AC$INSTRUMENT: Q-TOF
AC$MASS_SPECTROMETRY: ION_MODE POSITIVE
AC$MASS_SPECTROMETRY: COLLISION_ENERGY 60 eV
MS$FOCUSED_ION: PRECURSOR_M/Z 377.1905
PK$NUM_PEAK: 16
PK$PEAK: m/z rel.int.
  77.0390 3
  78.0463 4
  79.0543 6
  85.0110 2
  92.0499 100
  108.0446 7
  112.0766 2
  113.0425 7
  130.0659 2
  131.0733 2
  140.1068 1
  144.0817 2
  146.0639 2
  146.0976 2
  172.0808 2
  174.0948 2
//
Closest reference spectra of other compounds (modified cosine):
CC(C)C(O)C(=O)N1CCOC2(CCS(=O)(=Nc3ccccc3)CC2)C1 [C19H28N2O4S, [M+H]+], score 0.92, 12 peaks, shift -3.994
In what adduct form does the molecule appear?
[M+H]+
What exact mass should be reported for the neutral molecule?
376.1821
Molecular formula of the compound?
C20H28N2O3S
What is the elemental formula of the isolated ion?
C20H29N2O3S+
List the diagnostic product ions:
77.0390 = phenyl
Best-matching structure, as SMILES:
C=C(C)CCC(=O)N1CCOC2(CCS(=O)(=Nc3ccccc3)CC2)C1
